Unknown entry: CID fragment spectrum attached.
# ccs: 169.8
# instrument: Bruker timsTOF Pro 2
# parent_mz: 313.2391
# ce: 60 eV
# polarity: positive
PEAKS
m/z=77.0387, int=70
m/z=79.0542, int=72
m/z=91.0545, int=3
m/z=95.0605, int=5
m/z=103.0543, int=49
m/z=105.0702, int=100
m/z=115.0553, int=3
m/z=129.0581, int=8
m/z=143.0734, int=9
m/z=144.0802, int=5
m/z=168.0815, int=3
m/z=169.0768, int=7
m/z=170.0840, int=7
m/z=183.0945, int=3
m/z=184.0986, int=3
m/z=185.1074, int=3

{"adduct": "[M+H]+", "neutral_mass": "312.2314", "precursor_ion": "C19H29N4+", "fragments": "170.0840 C11H10N2+, 169.0768 C11H9N2+, 143.0734 C10H9N+, 129.0581 C9H7N+, 105.0702 C8H9+, 103.0543 C8H7+, 79.0542 C6H7+, 77.0387 C6H5+", "diagnostic_ions": "91.0545 = benzyl/tropylium, 77.0387 = phenyl", "formula": "C19H28N4", "rdbe": "8", "groups": "secondary amine; tertiary amine; benzene ring; piperidine; pyrazole", "smiles": "Cc1n[nH]cc1CNCc1cccc(CN2CCC(C)CC2)c1"}
